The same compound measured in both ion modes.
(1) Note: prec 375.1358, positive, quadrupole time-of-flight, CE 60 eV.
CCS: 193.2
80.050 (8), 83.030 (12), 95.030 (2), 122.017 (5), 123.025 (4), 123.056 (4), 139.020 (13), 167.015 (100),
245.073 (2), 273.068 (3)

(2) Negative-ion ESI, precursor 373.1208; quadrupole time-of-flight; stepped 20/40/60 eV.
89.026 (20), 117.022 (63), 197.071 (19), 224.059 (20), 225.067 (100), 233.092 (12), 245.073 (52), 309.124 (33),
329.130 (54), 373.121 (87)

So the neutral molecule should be 374.1285 from 375.1358 as [M+H]+; 374.1281 from 373.1208 as [M-H]-.
formula	C19H19FN2O5
fragments	from the [M+H]+ precursor, 167.015 C8H4FO3+; 139.020 C7H4FO2+; 123.056 C6H7N2O+; 123.025 C7H4FO+; 122.017 C7H3FO+
smiles	O=C(O)c1ccc(C(=O)NCc2ccnc(OC3CCOCC3)c2)c(F)c1
